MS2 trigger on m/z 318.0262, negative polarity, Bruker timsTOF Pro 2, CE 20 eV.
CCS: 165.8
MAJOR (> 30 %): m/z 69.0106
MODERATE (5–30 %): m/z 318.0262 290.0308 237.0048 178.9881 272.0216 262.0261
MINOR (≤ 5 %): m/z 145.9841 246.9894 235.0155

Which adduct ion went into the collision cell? [M-H]-
Anyone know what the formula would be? C12H9ClF3N3O2
Give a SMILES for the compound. CC(NC(=O)c1cc(Cl)cc(C(F)(F)F)c1)c1ncon1
